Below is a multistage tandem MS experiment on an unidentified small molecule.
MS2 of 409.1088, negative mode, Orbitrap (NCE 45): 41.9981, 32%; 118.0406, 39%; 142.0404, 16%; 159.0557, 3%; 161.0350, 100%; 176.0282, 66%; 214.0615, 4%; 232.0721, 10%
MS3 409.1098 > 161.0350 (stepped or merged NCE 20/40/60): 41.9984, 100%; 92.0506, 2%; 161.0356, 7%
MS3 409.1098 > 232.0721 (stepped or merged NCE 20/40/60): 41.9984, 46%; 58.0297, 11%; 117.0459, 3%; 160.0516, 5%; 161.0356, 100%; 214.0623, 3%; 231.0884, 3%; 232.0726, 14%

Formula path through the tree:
C19H17N6O3S- -(C11H12N4OS)-> C8H5N2O2-
C19H17N6O3S- -(C8H7N3S)-> C11H10N3O3-
ADDUCT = [M-H]-
FORMULA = C19H18N6O3S
SMILES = NC(=O)CCNC(=O)c1ccc(NC(=O)c2csc(Nc3ccccn3)n2)cc1
